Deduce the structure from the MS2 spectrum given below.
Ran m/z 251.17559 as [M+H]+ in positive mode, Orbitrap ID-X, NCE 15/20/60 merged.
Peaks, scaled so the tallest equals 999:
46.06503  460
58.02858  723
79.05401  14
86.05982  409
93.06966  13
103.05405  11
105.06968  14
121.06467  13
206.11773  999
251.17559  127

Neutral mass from [M+H]+: 251.17559 - 1.0073 = 250.1683 Da.
Within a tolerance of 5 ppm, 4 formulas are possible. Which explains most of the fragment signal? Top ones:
C14H22N2O2 +0.7 ppm, 100%
C7H22N8S -2.0 ppm, 55%
C11H23FN2O3 -3.8 ppm, 98%
C9H23ClN6 +4.2 ppm, 18%
Since C14H22N2O2 explains more fragment intensity than any rival, it was chosen (+0.7 ppm, RDBE 5).
Formulas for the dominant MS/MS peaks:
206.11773 C12H16NO2+, loss of dimethylamine or ethylamine (C2H7N)
86.05982 C4H8NO+, loss of C10H15NO
58.02858 C2H4NO+, loss of C12H19NO
46.06503 C2H8N+, loss of C12H15NO2
Possible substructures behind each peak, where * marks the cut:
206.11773 *C(C)c1cccc(OC(=O)N(C)CC)c1
86.05982 *C(=O)N(C)CC
58.02858 *C(=O)N(*)C
The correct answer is rivastigmine, C14H22N2O2, SMILES CN(CC)C(=O)Oc1cccc(C(C)N(C)C)c1.
